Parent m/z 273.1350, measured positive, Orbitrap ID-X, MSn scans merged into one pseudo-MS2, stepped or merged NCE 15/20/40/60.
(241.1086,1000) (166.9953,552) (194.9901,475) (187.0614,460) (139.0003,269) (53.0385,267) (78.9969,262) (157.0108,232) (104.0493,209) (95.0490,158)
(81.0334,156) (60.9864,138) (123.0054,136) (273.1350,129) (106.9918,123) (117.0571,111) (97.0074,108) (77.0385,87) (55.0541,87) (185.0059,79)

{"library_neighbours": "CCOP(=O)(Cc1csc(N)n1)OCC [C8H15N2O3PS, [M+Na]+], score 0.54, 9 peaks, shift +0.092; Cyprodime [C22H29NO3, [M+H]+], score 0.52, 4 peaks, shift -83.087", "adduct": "[M+H]+", "formula": "C14H16N4O2", "fragments": "241.1086 C13H13N4O+; 187.0614 C9H7N4O+; 95.0490 C6H7O+; 81.0334 C5H5O+; 77.0385 C6H5+; 55.0541 C4H7+; 53.0385 C4H5+", "diagnostic_ions": "77.0385 = phenyl", "smiles": "COC(C(=O)Nc1cn(-c2ccccc2)nn1)C1CC1"}
